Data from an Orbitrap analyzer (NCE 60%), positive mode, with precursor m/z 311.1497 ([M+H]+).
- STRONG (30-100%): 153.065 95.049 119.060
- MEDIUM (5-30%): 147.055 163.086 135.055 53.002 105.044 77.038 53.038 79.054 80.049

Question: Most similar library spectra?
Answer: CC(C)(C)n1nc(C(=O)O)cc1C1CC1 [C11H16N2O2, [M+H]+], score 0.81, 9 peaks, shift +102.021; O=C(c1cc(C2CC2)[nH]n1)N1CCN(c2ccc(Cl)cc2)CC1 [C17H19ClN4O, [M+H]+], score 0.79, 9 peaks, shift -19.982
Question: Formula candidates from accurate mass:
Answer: C17H18N4O2 (-1.8 ppm), C10H18N10S (-4.0 ppm), C11H24Cl2N6 (-4.9 ppm); 18 CHNOPSFCl formulas within 5 ppm
Question: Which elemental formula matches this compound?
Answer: C17H18N4O2
Question: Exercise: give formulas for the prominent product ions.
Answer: 163.086 C9H11N2O+; 147.055 C8H7N2O+; 135.055 C7H7N2O+; 119.060 C7H7N2+; 105.044 C6H5N2+
Question: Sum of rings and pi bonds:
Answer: 11
Question: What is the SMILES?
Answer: CCn1nc(C2CC2)cc1C(=O)N1CC(=O)Nc2ccccc21
